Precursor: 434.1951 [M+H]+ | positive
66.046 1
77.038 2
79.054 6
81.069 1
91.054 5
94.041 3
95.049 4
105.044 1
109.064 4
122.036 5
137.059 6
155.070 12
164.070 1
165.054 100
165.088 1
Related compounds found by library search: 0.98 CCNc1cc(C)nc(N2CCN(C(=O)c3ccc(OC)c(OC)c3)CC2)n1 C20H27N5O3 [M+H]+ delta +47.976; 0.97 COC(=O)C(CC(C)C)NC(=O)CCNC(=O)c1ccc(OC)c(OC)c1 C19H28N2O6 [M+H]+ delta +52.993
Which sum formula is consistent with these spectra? C26H27NO5
Top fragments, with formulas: 165.054 C9H9O3+; 137.059 C8H9O2+; 122.036 C7H6O2+; 109.064 C7H9O+; 95.049 C6H7O+; 94.041 C6H6O+; 91.054 C7H7+; 79.054 C6H7+
Indicative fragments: 91.054 = benzyl/tropylium
Elucidated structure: COc1ccc(C(=O)N2CCc3cc(OC)c(OC)cc3C2c2ccccc2)cc1OC
Which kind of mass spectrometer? Orbitrap ID-X
Collision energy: NCE 60
